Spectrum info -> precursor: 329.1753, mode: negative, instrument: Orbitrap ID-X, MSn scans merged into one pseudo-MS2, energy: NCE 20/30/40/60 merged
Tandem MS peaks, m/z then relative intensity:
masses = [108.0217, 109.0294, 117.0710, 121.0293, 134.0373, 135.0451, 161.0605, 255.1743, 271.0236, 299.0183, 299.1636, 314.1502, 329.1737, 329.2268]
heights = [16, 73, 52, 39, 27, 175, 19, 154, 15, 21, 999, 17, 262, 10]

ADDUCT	[M-H]-
NEUTRAL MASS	330.1831
FORMULA	C20H26O4
FRAGMENTS	299.1636 C19H23O3-, 255.1743 C18H23O-, 135.0451 C8H7O2-, 121.0293 C7H5O2-, 117.0710 C9H9-, 109.0294 C6H5O2-
CLASS	Linear diarylheptanoids
GROUPS	phenol; alcohol; methoxy; benzene ring
NAME	1-(4-hydroxy-3-methoxyphenyl)-7-phenylheptane-3,5-diol
SMILES	COc1cc(CCC(O)CC(O)CCc2ccccc2)ccc1O
